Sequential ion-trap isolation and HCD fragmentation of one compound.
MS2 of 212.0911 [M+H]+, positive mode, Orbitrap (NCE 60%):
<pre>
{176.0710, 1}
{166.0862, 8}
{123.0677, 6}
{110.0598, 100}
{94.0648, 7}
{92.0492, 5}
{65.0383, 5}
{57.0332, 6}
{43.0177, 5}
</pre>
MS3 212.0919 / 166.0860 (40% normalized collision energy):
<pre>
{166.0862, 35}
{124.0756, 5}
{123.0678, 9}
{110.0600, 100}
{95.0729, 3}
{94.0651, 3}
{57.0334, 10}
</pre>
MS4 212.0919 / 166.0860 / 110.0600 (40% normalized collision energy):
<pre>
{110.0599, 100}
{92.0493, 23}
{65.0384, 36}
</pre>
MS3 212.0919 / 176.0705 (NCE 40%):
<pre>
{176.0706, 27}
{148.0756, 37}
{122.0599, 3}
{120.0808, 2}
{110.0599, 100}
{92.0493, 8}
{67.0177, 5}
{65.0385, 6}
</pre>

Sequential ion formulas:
C10H14NO4+, minus CH2O2 gives C9H12NO2+, minus C3H4O gives C6H8NO+
C10H14NO4+, minus H4O2 gives C10H10NO2+
Formula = C10H13NO4
Smiles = Cc1cccc(=O)n1CC(C)(O)C(=O)O
